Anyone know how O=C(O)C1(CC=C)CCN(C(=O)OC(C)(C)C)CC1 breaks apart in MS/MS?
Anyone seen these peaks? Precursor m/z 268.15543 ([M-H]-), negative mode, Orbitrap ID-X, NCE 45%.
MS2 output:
57.03399 51 C3H5O-
73.06525 100 C4H9O-
168.10210 72
